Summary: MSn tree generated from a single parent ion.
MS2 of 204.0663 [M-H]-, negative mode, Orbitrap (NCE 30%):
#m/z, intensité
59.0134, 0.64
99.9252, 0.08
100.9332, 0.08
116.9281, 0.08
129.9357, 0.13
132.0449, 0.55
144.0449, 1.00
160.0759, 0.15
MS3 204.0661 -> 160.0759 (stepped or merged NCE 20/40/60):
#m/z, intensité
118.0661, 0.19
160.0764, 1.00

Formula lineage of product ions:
C11H10NO3- -(CO2)-> C10H10NO-
formula	C11H11NO3
smiles	O=C(O)CCC1C(=O)Nc2ccccc21
